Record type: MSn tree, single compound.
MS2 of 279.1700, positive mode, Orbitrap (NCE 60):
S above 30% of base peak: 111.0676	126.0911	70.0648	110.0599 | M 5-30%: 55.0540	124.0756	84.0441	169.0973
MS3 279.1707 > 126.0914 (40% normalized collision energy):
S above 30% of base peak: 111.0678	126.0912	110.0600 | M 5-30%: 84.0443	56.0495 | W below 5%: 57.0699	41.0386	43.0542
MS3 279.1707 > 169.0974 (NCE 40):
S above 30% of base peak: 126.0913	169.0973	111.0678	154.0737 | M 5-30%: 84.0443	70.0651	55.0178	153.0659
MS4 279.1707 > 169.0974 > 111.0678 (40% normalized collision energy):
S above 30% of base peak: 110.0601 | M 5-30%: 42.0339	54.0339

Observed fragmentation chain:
C15H23N2O3+ -(C8H11NO2)-> C7H12NO+
C15H23N2O3+ -(C7H10O)-> C8H13N2O2+ -(C2H4NO)-> C6H9NO+
1. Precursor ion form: [M+H]+
2. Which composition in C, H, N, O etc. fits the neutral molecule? C15H22N2O3
3. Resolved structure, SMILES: Cc1nc(C(C)C)oc1C(=O)NC1CCOC1C1CC1
